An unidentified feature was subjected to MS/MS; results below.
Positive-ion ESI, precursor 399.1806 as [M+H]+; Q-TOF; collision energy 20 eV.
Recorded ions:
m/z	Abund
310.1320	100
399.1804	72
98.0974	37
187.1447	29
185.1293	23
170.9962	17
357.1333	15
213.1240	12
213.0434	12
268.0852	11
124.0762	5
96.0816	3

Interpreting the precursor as [M+H]+ gives M = 399.1806 - 1.0073, i.e. 398.1733 Da.
Taking C18H27ClN4O4 from the 108 candidates at 10 ppm (+3.1 ppm error, RDBE 7).
Interpreting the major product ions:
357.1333 C15H22ClN4O4+, loss of propene (C3H6)
310.1320 C15H21ClN3O2+, loss of C3H7NO2
213.1240 C10H17N2O3+, loss of C8H11ClN2O
187.1447 C9H19N2O2+, loss of C9H9ClN2O2
185.1293 C9H17N2O2+, loss of C9H11ClN2O2
170.9962 C6H4ClN2O2+, loss of C12H24N2O2
98.0974 C6H12N+, loss of C12H16ClN3O4
Substructure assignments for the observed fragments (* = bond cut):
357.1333 *Oc1ncc(Cl)cc1NC(=O)N1CCCC(N(C)CC(=O)O)CC1
310.1320 *C1CCCN(C(=O)Nc2cc(Cl)cnc2OC(C)C)CC1
213.1240 *C(=O)N1CCCC(N(C)CC(=O)O)CC1
187.1447 *N1CCCC(N(C)CC(=O)O)CC1
Identified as 2-[(1-{[5-chloro-2-(propan-2-yloxy)pyridin-3-yl]carbamoyl}azepan-4-yl)(methyl)amino]acetic acid (C18H27ClN4O4); SMILES: c1c(Cl)cnc(OC(C)C)c1NC(=O)N1CCCC(N(C)CC(=O)O)CC1
